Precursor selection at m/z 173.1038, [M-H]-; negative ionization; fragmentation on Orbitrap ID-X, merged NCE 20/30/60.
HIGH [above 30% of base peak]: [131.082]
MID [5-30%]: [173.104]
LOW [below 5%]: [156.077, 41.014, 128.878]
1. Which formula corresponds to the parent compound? C6H14N4O2
2. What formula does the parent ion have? C6H13N4O2-
3. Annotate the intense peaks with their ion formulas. 156.077 C6H10N3O2-, 41.014 CHN2-
4. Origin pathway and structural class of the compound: Amino acids and Peptides / Small peptides / Aminoacids
5. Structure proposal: C(CN=C(N)N)CC(N)C(=O)O
6. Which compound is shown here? Arginine
7. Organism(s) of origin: Caenorhabditis elegans, Streptomyces clavuligerus, Pinus ponderosa, Phaseolus vulgaris and 20 more
